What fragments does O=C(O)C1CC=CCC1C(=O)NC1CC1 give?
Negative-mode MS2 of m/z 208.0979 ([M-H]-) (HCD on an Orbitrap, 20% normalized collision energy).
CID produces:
```text
peak 137.097 23
peak 160.076 23
peak 162.092 69
peak 164.107 193
peak 190.087 999
peak 208.097 319
```
